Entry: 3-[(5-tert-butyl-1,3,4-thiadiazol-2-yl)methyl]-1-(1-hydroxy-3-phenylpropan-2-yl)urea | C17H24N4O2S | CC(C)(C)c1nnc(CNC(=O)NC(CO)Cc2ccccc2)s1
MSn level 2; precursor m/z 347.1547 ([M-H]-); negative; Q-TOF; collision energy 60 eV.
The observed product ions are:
|M/Z|norm. int.|
|---:|---:|
|84.009|76|
|87.003|407|
|91.054|135|
|98.035|686|
|112.982|806|
|116.054|1000|
CCS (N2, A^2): 184.3
